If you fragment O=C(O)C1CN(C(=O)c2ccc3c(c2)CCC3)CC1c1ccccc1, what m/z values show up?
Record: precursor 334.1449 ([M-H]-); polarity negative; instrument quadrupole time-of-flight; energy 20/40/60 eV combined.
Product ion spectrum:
[334.1450 100],
[117.0707 70],
[160.0767 36],
[290.1543 6],
[115.0544 4]
Ion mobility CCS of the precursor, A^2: 201.9
